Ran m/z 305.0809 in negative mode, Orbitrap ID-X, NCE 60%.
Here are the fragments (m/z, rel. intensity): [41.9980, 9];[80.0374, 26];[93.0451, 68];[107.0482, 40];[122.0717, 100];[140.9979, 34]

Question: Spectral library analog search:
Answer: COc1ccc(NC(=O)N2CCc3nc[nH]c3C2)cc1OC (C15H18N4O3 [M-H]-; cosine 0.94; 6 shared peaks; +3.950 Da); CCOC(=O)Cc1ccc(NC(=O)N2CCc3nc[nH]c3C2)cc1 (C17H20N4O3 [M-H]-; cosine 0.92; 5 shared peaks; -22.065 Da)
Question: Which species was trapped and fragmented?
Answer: [M-H]-
Question: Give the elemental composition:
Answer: C14H15ClN4O2
Question: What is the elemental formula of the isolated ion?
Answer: C14H14ClN4O2-
Question: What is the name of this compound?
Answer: N-(5-CHLORO-2-METHOXYPHENYL)-1H,4H,5H,6H,7H-IMIDAZO[4,5-C]PYRIDINE-5-CARBOXAMIDE
Question: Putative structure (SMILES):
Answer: COc1ccc(Cl)cc1NC(=O)N1CCc2nc[nH]c2C1
